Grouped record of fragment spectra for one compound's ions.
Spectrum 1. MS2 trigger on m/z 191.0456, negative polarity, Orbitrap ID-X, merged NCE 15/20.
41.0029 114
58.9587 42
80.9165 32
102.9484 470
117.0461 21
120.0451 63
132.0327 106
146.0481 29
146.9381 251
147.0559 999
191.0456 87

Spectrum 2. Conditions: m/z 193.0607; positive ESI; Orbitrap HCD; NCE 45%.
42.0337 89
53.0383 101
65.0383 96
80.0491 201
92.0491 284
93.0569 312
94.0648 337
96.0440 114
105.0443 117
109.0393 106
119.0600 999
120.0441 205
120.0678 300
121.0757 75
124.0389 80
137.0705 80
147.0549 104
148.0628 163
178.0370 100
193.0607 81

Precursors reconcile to 192.0529 from 191.0456 as [M-H]-, 192.0534 from 193.0607 as [M+H]+.
FORMULA	C9H8N2O3
FRAGMENTS	from the [M+H]+ precursor, 148.0628 C8H8N2O+; 147.0549 C8H7N2O+; 120.0678 C7H8N2+; 119.0600 C7H7N2+; 105.0443 C6H5N2+
SMILES	Cn1cc(-c2ccc(C(=O)O)o2)cn1
